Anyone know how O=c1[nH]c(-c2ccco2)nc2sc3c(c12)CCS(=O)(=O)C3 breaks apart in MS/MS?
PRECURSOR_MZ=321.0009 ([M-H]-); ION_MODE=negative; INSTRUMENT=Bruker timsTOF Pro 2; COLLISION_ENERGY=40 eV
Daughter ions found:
92.015	22
195.057	3
202.020	3
214.021	6
227.029	44
229.044	100
255.024	11
257.040	74
